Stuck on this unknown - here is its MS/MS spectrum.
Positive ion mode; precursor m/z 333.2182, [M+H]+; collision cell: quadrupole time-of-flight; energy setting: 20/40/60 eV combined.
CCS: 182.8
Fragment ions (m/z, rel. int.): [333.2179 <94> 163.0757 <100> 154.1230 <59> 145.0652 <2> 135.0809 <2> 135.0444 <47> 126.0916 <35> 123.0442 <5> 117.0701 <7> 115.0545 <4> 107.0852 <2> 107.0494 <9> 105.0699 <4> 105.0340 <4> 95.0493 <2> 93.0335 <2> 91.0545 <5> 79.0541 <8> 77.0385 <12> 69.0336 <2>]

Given [M+H]+, one obtains M = 333.2182 - 1.0073 = 332.2109 Da.
18 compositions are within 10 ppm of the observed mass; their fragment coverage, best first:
C19H28N2O3 +2.8 ppm, 99%
C13H29N6O2P +5.9 ppm, 47%
C12H25FN8O2 +7.4 ppm, 47%
C14H26F2N6O -8.1 ppm, 46%
C12H28N8OS +0.7 ppm, 45%
Going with C19H28N2O3 here - most fragments fit it, +2.8 ppm off, RDBE 7.
Candidate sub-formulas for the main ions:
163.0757 C10H11O2+, loss of C9H18N2O
154.1230 C9H16NO+, loss of C10H13NO2
135.0444 C8H7O2+, loss of C11H22N2O
126.0916 C7H12NO+, loss of C12H17NO2
77.0385 C6H5+, loss of C13H24N2O3; phenyl
Substructure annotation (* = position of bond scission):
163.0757 *Cc1cccc2c1OCCCO2
154.1230 *CCC(CC)N1CCCC1=O
126.0916 *C(CC)N1CCCC1=O
Note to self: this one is CCC(CCNCc1cccc2c1OCCCO2)N1CCCC1=O, C19H28N2O3.
